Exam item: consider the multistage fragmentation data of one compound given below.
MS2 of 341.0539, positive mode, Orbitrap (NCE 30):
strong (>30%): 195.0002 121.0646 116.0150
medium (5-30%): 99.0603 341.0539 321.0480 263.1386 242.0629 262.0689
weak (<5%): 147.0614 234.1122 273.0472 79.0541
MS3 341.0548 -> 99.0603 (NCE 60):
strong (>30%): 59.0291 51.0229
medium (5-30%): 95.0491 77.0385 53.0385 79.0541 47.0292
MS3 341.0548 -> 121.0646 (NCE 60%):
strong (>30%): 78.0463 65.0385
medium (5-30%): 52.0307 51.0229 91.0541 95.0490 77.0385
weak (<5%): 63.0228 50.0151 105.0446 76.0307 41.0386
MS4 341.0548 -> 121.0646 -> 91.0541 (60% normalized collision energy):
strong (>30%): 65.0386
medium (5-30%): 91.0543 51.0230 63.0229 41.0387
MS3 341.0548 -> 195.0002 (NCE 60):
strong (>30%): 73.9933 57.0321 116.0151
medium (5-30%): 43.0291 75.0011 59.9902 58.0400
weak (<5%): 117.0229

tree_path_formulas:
C10H15F2N4O3S2+ -(C4H7FN4O3S2)-> C6H8F+
adduct	[M+H]+
formula	C10H14F2N4O3S2
smiles	CS(=O)(=O)Nc1nnc(NC(=O)C2CCCC(F)(F)C2)s1
name	3,3-difluoro-N-(5-methanesulfonamido-1,3,4-thiadiazol-2-yl)cyclohexane-1-carboxamide
